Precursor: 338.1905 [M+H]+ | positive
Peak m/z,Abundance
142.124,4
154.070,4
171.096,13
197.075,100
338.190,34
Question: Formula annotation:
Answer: C17H27N3O2S
Question: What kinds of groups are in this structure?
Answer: urea; thiazole
Question: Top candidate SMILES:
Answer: CCc1nc(CCNC(=O)NC2CCCC3OCCC23)sc1C
Question: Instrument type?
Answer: Bruker timsTOF Pro 2
Question: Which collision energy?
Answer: 20 eV
Question: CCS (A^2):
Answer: 184.7
